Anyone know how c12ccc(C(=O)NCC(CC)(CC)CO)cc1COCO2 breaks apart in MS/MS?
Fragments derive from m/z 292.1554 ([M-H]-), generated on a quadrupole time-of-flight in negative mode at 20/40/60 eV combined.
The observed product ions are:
S 30-100%	262.145 [C15H20NO3-]	292.155 [C16H22NO4-]
M 5-30%	99.082 [C6H11O-]	105.035 [C7H5O-]	107.050 [C7H7O-]	148.041 [C8H6NO2-]	161.048 [C9H7NO2-]	232.134 [C14H18NO2-]
